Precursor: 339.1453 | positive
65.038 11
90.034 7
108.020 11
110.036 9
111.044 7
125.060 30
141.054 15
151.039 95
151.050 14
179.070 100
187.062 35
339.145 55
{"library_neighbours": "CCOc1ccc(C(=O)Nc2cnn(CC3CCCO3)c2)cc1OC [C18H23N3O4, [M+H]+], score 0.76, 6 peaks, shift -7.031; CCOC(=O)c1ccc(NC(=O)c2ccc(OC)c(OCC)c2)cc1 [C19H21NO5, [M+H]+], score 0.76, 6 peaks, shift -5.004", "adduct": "[M+H]+", "formula": "C18H18N4O3", "precursor_ion": "C18H19N4O3+", "fragments": "187.062 C9H7N4O+; 179.070 C10H11O3+; 151.039 C8H7O3+; 125.060 C7H9O2+; 90.034 C6H4N+", "groups": "amide, methoxy, benzene ring", "smiles": "CCOc1ccc(C(=O)Nc2cccc(-c3ncn[nH]3)c2)cc1OC", "instrument": "Orbitrap ID-X, MSn scans merged into one pseudo-MS2", "collision_energy": "stepped or merged NCE 20/30/40/60"}
